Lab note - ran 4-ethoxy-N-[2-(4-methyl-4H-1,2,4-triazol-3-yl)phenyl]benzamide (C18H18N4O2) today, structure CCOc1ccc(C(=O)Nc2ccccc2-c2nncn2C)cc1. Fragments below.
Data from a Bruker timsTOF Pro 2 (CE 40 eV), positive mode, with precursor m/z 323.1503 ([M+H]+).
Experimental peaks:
121.029:100[C7H5O2+] 149.060:46[C9H9O2+] 93.034:9[C6H5O+]
Ion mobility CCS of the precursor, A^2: 179.8
